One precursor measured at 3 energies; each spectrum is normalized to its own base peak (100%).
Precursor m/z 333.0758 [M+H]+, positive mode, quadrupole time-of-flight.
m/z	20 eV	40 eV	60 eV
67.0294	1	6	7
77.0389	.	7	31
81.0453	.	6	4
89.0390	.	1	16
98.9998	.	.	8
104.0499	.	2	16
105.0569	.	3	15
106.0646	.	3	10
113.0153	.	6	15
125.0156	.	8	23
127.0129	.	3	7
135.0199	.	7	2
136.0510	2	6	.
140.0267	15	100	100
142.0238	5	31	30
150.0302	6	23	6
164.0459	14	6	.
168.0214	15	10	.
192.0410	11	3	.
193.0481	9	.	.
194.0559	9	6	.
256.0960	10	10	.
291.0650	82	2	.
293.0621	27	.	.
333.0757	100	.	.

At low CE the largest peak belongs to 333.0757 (C15H14ClN4O3+); by high CE, 140.0267 (C7H7ClN+) is largest.
Fragments: 291.0650 C13H12ClN4O2+; 192.0410 C8H6N3O3+; 168.0214 C8H7ClNO+; 164.0459 C7H6N3O2+; 150.0302 C6H4N3O2+; 140.0267 C7H7ClN+; 125.0156 C7H6Cl+; 113.0153 C6H6Cl+
Formula: C15H13ClN4O3
Smiles: Cc1cc(Cl)ccc1NC(=O)c1nn(C)c(=O)c2noc(C)c12
